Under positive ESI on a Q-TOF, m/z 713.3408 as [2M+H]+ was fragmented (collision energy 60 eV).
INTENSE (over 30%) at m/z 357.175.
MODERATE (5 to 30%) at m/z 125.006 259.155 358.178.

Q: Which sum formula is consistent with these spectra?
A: C19H24N4OS
Q: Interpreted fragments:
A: 357.175 C19H25N4OS+; 259.155 C14H19N4O+; 125.006 C6H5OS+
Q: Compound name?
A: 2-(6-methylpyridazin-3-yl)-8-(5-methylthiophene-2-carbonyl)-2,8-diazaspiro[4.5]decane
Q: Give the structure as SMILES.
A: Cc1ccc(N2CCC3(CCN(C(=O)c4ccc(C)s4)CC3)C2)nn1
